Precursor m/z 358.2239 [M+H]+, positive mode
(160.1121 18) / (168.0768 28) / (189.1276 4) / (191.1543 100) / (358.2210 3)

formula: C19H27N5O2
fragments: 191.1543 C12H19N2+, 168.0768 C7H10N3O2+, 160.1121 C11H14N+
smiles: c1cccc(N2CCCC(N(C)C(=O)Nc3ccn(CCOC)n3)C2)c1
instrument: Orbitrap ID-X
collision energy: NCE 15
